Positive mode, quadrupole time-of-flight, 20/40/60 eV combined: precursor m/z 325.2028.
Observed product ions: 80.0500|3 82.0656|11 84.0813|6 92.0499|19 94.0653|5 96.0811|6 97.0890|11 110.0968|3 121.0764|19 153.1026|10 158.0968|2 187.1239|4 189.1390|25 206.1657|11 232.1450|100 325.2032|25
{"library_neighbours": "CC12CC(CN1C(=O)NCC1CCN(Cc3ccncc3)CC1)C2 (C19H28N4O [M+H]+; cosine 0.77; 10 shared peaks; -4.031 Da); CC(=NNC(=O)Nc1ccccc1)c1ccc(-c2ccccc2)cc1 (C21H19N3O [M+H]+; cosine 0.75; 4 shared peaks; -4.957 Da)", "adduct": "[M+H]+", "formula": "C19H24N4O", "fragments": "232.1450 C13H18N3O+; 206.1657 C12H20N3+; 189.1390 C12H17N2+; 121.0764 C7H9N2+; 92.0499 C6H6N+", "diagnostic_ions": "84.0813 = tetrahydropyridinium (piperidine type)", "smiles": "CC1CN(Cc2ccccn2)CCC1NC(=O)Nc1ccccc1"}
